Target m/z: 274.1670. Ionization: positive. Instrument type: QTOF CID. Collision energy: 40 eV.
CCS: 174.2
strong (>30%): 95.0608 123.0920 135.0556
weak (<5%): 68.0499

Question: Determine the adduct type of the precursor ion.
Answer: [M+H]+
Question: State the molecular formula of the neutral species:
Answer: C14H19N5O
Question: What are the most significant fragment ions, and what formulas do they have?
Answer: 135.0556 C7H7N2O+, 123.0920 C7H11N2+, 95.0608 C5H7N2+
Question: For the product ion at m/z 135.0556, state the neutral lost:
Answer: C7H13N3
Question: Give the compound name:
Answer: N-[1-(1-ethyl-1H-pyrazol-4-yl)ethyl]-4H,5H,6H-pyrrolo[1,2-b]pyrazole-2-carboxamide
Question: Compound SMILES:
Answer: CCn1cc(C(C)NC(=O)c2cc3n(n2)CCC3)cn1
